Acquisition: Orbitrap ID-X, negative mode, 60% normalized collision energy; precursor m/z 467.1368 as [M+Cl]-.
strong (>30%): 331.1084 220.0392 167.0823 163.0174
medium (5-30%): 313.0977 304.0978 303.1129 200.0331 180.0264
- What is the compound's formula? C20H24F4N2O4
- Note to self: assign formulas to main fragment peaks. 220.0392 C9H6F4NO-, 167.0823 C8H11N2O2-, 163.0174 C7H3F4-
- Which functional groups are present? amide, ketone, carbamate, benzene ring, piperidine, trifluoromethyl, aryl fluoride
- Structural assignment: FC(F)(F)c1cc(C(=O)CNC(=O)C2CCN(C(=O)OC(C)(C)C)CC2)ccc1F
